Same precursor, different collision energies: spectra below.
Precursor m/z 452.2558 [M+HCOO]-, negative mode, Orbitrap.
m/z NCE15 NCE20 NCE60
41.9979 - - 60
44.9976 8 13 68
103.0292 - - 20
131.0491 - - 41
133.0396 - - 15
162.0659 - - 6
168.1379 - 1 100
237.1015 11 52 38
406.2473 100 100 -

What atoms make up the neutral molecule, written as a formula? C25H33N3O2
SMILES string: O=C(NCc1cccnc1)C(Cc1ccccc1)NC(=O)C1CCC(C(C)C)CC1
